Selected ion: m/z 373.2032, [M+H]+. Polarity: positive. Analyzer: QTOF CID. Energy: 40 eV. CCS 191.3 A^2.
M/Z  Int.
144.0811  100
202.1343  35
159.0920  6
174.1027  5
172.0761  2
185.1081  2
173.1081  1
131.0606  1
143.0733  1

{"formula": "C23H24N4O", "smiles": "Cc1cccc2c(CC(=O)N3CCCN(c4ccccc4C#N)CC3)c[nH]c12"}
